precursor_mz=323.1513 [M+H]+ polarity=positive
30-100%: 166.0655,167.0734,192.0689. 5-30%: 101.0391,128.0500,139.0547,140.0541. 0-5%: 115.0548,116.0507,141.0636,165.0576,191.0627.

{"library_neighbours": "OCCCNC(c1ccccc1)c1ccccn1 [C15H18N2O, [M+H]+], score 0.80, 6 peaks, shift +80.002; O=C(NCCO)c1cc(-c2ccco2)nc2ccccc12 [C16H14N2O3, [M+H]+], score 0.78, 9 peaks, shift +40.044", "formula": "C18H18N4O2", "fragments": "166.0655 C12H8N+; 165.0576 C12H7N+; 139.0547 C11H7+; 128.0500 C9H6N+", "smiles": "CC(C)(C)n1cc(C=Cc2cc(C(=O)O)c3ccccc3n2)nn1", "name": "2-[2-(1-tert-butyl-1H-1,2,3-triazol-4-yl)ethenyl]quinoline-4-carboxylic acid", "instrument": "Bruker timsTOF Pro 2", "collision_energy": "60 eV", "ccs": "187.5"}
